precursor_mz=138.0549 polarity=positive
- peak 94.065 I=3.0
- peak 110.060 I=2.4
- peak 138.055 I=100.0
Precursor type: [M]+
Provide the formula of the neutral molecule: C7H8NO2+
Structural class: Pyridinecarboxylic acids and derivatives
Natural-product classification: Alkaloids / Nicotinic acid alkaloids
Resolved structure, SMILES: [n+]1(C)cccc(C(=O)O)c1
Common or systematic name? Trigonelline
Taxa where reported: Coffea arabica, Schumanniophyton magnificum, Pisum sativum, Trigonella foenum-graecum and others
MS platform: Orbitrap ID-X
CE: NCE 20
